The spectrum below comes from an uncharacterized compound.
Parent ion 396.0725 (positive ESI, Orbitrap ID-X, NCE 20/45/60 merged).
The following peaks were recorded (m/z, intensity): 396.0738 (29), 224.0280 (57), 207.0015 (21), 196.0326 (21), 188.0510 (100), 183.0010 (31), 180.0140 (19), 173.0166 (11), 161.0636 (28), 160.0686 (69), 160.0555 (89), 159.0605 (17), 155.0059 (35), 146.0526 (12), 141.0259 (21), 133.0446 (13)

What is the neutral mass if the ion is [M+H]+? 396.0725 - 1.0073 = 395.0652 Da.
Accurate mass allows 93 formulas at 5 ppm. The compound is C18H13ClF3N3O2 (+1.0 ppm, 12 rings plus double bonds).
The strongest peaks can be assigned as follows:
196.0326 C10H8ClFN+, loss of C8H6F2N2O2
188.0510 C11H7FNO+, loss of C7H7ClF2N2O
161.0636 C10H8FN+, loss of C8H6ClF2N2O2
160.0555 C10H7FN+, loss of C8H7ClF2N2O2
141.0259 C6H3F2N2+, loss of C12H11ClFNO2
Substructures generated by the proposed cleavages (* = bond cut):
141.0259 *N=C(*)c1ncc(F)cc1F
State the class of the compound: Pyrimidines and pyrimidine derivatives
These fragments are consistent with Bay 41-4109 racemate, C18H13ClF3N3O2 (COC(=O)C1=C(C)NC(c2ncc(F)cc2F)=NC1c1ccc(F)cc1Cl).
